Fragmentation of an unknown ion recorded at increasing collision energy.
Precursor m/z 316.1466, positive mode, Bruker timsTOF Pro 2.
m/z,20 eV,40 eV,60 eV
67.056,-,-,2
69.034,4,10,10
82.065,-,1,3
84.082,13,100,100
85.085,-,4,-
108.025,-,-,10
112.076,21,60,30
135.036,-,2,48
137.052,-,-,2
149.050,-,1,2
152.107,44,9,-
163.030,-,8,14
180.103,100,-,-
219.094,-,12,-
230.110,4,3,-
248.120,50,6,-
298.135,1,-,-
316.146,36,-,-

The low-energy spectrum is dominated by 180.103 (C10H14NO2+), the high-energy spectrum by 84.082 (C5H10N+).
- Selected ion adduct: [M+H]+
- So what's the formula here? C17H18FN3O2
- Report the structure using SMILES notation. N(C(=O)C1CCCN(C(=O)C2CC2)C1)c1ccc(F)c(C#N)c1
